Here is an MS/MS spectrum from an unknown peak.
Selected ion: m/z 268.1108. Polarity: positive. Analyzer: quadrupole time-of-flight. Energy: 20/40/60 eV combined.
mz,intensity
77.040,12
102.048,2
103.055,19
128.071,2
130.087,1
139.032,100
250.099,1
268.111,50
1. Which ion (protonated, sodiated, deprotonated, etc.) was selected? [M+H]+
2. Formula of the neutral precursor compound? C14H18ClNO2
3. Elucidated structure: Cc1ccc(CN2CCC(C(=O)O)CC2)cc1Cl
4. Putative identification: 1-[(3-chloro-4-methylphenyl)methyl]piperidine-4-carboxylic acid
